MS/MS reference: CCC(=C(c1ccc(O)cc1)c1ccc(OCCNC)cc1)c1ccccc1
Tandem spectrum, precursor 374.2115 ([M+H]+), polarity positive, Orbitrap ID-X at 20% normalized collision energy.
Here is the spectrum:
58.0649 = 100 "C3H8N+"
152.1069 = 6 "C9H14NO+"
223.1124 = 9 "C16H15O+"
374.2126 = 26 "C25H28NO2+"
